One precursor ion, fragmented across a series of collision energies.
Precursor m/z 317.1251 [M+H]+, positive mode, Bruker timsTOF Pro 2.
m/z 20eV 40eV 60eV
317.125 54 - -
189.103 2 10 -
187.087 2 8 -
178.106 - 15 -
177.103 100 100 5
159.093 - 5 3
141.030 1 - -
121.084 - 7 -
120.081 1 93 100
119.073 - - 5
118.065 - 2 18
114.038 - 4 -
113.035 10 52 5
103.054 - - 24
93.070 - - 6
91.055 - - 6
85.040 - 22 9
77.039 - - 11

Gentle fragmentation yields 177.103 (C10H13N2O+) as the main ion, while stronger fragmentation makes 120.081 (C8H10N+) the main ion.
Main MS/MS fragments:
189.103 C11H13N2O+, 177.103 C10H13N2O+, 120.081 C8H10N+, 118.065 C8H8N+, 113.035 C4H5N2O2+, 103.054 C8H7+, 85.040 C3H5N2O+, 77.039 C6H5+
Neutral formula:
C15H16N4O4
Molecular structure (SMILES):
CN1CCc2ccc(NC(=O)CN3CC(=O)NC3=O)cc2C1=O
What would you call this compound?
2-(2,4-dioxoimidazolidin-1-yl)-N-(2-methyl-1-oxo-1,2,3,4-tetrahydroisoquinolin-7-yl)acetamide
